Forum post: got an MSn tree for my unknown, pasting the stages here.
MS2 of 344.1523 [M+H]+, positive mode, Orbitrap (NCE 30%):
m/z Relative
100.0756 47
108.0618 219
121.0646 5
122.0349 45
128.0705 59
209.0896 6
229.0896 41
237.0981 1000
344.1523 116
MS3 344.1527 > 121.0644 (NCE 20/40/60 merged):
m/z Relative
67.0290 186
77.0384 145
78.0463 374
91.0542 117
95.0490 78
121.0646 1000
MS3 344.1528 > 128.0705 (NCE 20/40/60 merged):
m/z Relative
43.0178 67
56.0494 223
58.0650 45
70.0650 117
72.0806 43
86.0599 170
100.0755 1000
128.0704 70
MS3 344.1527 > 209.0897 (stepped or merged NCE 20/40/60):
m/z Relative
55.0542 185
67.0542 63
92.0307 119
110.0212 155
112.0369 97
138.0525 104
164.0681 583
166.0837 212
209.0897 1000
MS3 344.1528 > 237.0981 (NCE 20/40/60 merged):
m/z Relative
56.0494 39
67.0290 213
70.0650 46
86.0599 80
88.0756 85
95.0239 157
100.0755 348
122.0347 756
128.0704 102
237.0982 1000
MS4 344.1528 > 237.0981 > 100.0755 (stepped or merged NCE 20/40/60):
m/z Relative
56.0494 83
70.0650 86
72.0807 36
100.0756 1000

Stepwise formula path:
C14H20F2N5O3+ -(C8H10F2N4O)-> C6H10NO2+
C14H20F2N5O3+ -(C4H7F2N)-> C10H13N4O3+ -(C5H3N3O2)-> C5H10NO+
1. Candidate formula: C14H19F2N5O3
2. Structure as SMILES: O=C(Cn1cc(NC(=O)N2CCC(F)(F)C2)cn1)N1CCOCC1
